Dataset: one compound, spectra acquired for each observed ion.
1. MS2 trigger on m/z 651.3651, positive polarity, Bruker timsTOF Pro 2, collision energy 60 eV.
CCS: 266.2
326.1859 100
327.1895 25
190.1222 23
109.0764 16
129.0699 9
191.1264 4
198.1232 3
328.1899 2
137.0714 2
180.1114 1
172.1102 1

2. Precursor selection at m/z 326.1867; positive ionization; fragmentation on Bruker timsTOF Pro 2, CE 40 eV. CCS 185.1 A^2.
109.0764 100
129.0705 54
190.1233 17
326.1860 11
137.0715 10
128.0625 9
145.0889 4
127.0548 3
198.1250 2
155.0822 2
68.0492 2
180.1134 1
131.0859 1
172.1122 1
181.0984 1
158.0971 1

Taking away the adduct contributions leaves 325.1789 from 651.3651 as [2M+H]+, 325.1794 from 326.1867 as [M+H]+.
- Which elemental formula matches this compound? C19H23N3O2
- Peak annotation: from the [2M+H]+ precursor, 326.1859 C19H24N3O2+, 198.1232 C9H16N3O2+, 190.1222 C12H16NO+, 129.0699 C10H9+, 109.0764 C6H9N2+
- SMILES: C1Cc2ccccc2C12CN(C(=O)Cc1c(C)n[nH]c1C)CCO2
